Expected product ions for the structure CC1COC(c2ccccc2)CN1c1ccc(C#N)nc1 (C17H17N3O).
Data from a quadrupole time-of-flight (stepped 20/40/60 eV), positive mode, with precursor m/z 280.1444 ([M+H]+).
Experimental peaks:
high, 30-100%: 280.145 | mid, 5-30%: 77.039; 91.055; 103.055; 104.037; 117.047; 132.057; 144.056; 160.087; 222.103 | low, 0-5%: 105.070; 118.053; 146.071; 195.092
CCS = 164.5
